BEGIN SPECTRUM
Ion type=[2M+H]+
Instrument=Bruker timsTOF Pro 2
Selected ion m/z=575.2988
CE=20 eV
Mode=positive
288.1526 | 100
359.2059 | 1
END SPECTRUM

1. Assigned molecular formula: C13H19F2N3O2
2. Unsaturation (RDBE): 5
